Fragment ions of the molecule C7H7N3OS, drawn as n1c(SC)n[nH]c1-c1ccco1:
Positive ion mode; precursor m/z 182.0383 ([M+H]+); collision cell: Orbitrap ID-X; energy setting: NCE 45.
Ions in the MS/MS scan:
43.029	11
46.995	6	CH3S+
62.005	12
67.041	13
73.993	4
74.005	10
81.044	9
88.009	3
89.016	21
94.028	100
107.047	4	C5H5N3+
109.039	4
139.020	4	C5H5N3S+
154.043	5	C6H8N3S+
167.015	29	C6H5N3OS+
182.038	11	C7H8N3OS+
